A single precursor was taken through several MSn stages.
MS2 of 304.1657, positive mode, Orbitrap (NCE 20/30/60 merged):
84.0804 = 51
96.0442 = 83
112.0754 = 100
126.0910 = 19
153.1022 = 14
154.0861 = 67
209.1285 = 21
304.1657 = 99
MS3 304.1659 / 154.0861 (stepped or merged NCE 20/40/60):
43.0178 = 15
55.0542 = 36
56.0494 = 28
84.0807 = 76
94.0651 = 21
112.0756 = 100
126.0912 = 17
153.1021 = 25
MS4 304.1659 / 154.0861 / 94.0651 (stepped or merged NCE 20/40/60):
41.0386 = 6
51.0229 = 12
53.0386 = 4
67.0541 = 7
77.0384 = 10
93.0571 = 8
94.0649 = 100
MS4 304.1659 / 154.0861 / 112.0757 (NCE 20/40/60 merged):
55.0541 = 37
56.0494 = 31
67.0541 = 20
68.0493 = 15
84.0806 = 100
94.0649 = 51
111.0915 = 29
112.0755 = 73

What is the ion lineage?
C16H22N3O3+, minus C8H10N2O gives C8H12NO2+, minus C2H4O2 gives C6H8N+
C16H22N3O3+, minus C8H10N2O gives C8H12NO2+, minus C2H2O gives C6H10NO+
ADDUCT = [M+H]+
FORMULA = C16H21N3O3
SMILES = CC(=O)N1CCC(C(=O)N2CC(Oc3ccncc3)C2)CC1
